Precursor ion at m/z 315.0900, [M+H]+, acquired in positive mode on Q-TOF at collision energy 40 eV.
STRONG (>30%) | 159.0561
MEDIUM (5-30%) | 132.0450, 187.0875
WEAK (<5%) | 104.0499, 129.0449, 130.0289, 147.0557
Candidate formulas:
C17H15ClN2O2 (+1.6 ppm), C15H20ClO3P (-3.6 ppm), C10H12ClFN8O (+6.6 ppm); 63 CHNOPSFCl formulas within 10 ppm
Elemental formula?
C17H15ClN2O2
Annotated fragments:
187.0875 C11H11N2O+, 159.0561 C9H7N2O+, 147.0557 C8H7N2O+
2D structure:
O=c1c2ccccc2cnn1CCCOc1ccc(Cl)cc1
What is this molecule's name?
2-[3-(4-chlorophenoxy)propyl]-1,2-dihydrophthalazin-1-one
